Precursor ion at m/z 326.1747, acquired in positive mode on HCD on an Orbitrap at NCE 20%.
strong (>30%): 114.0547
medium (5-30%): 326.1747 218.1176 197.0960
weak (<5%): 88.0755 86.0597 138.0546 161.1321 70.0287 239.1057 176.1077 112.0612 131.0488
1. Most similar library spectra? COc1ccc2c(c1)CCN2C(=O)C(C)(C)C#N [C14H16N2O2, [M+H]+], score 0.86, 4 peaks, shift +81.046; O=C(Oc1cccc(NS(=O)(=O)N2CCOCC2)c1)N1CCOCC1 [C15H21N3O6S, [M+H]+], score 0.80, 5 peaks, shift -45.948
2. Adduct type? [M+H]+
3. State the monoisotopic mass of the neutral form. 325.1678
4. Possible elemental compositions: C18H25F2NS (-0.5 ppm), C20H23NO3 (-1.1 ppm), C15H23F4NO2 (+2.9 ppm), C13H23N7OS (-3.2 ppm), C13H20FN7O2 (+3.6 ppm); 16 CHNOPSFCl formulas within 5 ppm
5. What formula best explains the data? C20H23NO3
6. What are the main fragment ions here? 218.1176 C13H16NO2+; 197.0960 C14H13O+; 114.0547 C5H8NO2+; 88.0755 C4H10NO+; 86.0597 C4H8NO+
7. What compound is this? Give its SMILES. Cc1ccc(C(CC(=O)N2CCOCC2)c2ccccc2)c(O)c1
